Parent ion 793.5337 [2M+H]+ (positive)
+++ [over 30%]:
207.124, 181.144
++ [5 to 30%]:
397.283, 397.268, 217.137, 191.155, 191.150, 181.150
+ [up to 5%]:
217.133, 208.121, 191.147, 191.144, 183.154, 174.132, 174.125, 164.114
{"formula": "C22H32N6O", "fragments": "397.268 C22H33N6O+; 207.124 C10H15N4O+; 191.155 C12H19N2+; 181.144 C9H17N4+", "groups": "tertiary amine; urea; benzene ring; piperidine", "smiles": "O=C(NCCc1nnc2n1CCCCC2)NC1CCN(Cc2ccccc2)CC1", "instrument": "Bruker timsTOF Pro 2", "collision_energy": "60 eV"}
